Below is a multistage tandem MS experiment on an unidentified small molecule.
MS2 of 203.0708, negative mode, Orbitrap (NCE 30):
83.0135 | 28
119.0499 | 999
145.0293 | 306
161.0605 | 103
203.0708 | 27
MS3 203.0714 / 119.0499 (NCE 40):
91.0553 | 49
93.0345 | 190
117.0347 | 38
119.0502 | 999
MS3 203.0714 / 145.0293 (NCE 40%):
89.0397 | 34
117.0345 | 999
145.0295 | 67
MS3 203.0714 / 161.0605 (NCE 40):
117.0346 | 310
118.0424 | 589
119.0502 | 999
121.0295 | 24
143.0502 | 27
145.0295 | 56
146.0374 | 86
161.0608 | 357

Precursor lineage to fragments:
C12H11O3-, minus C4H4O2 gives C8H7O-
C12H11O3-, minus C3H6O gives C9H5O2-
C12H11O3-, minus C2H2O gives C10H9O2-
The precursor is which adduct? [M-H]-. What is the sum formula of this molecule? C12H12O3. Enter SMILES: C(=CC(O)=CC(C)=O)c1ccc(O)cc1.
